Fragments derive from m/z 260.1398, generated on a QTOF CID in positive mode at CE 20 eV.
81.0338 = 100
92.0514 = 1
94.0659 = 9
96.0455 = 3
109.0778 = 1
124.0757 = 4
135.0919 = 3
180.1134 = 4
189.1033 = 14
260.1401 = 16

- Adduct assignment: [M+H]+
- Formulas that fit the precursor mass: C14H17N3O2 (+1.7 ppm), C8H19F2N3O4 (-7.1 ppm), C7H14FN9O (+7.7 ppm); 12 CHNOPSFCl formulas within 10 ppm
- Determine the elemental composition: C14H17N3O2
- The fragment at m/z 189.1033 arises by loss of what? C3H5NO
- Detected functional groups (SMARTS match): amide; primary amine; pyridine; furan
- Can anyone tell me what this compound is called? 2-amino-N-[(furan-2-yl)methyl]-N-[(pyridin-3-yl)methyl]propanamide
- Which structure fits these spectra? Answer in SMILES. CC(N)C(=O)N(Cc1cccnc1)Cc1ccco1
